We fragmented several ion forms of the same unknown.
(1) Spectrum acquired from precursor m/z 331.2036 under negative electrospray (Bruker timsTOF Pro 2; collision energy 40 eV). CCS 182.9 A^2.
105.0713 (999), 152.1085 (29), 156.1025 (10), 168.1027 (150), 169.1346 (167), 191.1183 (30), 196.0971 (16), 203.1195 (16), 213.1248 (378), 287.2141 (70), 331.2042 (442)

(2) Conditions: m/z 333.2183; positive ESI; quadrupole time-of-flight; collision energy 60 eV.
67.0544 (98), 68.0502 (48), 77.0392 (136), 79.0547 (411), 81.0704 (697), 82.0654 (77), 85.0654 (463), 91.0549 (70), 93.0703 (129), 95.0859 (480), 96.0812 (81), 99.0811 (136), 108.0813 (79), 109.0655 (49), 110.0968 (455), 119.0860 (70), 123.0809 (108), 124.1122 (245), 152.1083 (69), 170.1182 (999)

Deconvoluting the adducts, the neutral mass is 332.2109 from 331.2036 as [M-H]-; 332.2110 from 333.2183 as [M+H]+.
1. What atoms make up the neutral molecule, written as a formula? C19H28N2O3
2. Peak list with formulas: from the [M+H]+ precursor, 170.1182 C9H16NO2+, 110.0968 C7H12N+, 95.0859 C7H11+, 85.0654 C5H9O+, 81.0704 C6H9+
3. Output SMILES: Cc1ccccc1CCNC(=O)CN1CCCC(CC(=O)O)CC1
4. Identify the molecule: 2-[1-({[2-(2-methylphenyl)ethyl]carbamoyl}methyl)azepan-4-yl]acetic acid
